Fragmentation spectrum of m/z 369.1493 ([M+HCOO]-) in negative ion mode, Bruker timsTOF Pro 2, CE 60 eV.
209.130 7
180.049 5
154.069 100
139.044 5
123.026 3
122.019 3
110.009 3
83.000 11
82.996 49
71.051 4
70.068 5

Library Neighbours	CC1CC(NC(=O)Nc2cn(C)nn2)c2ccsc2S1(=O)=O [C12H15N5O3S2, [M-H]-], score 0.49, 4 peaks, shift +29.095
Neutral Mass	324.1508
Formula	C16H24N2O3S
Fragments	209.130 C11H17N2O2-, 180.049 C9H10NOS-, 154.069 C8H12NS-, 82.996 C4H3S-, 71.051 C4H7O-, 70.068 C4H8N-
Smiles	CC(C)(CO)C(NC(=O)NC1CC2CCC1O2)c1cccs1
Name	1-[3-hydroxy-2,2-dimethyl-1-(thiophen-2-yl)propyl]-3-[(1S,2R,4R)-7-oxabicyclo[2.2.1]heptan-2-yl]urea
